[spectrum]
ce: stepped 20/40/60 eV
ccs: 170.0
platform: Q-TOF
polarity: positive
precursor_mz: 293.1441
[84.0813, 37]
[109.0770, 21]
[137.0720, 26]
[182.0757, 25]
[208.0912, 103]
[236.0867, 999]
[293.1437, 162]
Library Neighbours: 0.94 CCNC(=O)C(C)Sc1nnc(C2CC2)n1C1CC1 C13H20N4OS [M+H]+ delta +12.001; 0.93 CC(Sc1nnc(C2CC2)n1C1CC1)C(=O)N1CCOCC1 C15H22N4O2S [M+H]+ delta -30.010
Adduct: [M+H]+
Candidate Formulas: C14H20N4OS (+3.6 ppm), C12H22FN2O3P (+5.5 ppm), C11H18F2N4O3 (+7.3 ppm), C15H21N2O2P (+9.4 ppm), C11H16N8O2 (-9.6 ppm); 24 CHNOPSFCl formulas within 10 ppm
Formula: C14H20N4OS
Smiles: CC(Sc1nnc(C2CC2)n1C1CC1)C(=O)NC1CC1
